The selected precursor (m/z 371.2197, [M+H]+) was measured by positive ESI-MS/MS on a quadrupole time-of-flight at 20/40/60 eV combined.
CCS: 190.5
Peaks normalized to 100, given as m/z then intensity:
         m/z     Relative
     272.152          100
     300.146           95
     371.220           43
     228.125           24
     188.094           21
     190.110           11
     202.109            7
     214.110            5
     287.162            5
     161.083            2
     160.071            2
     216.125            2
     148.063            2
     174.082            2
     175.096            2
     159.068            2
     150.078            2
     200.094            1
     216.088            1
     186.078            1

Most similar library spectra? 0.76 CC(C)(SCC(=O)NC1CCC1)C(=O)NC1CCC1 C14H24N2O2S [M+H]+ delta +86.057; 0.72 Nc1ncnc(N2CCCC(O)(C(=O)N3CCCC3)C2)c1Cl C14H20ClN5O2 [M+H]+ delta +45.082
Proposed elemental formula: C19H26N6O2
Report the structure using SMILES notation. O=C(CN(CC1CCCO1)c1ncnc2c1ncn2C1CC1)N1CCCC1
